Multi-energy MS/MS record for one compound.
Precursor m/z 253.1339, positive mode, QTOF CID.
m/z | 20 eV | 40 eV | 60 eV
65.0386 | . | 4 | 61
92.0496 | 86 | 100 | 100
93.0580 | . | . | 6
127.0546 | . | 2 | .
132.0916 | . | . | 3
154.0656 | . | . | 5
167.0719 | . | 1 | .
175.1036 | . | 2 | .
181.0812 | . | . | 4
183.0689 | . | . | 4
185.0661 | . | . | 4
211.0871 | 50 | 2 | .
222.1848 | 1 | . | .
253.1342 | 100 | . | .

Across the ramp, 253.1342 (C16H17N2O+) is the base peak at the low end and 92.0496 (C6H6N+) at the high end.
Question: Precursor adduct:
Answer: [M+H-H2O]+
Question: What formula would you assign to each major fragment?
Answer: 211.0871 C13H11N2O+, 92.0496 C6H6N+, 65.0386 C5H5+
Question: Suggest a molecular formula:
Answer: C16H18N2O2
Question: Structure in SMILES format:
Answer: CC(C)Oc1ccc(C(=O)NCc2ccccn2)cc1
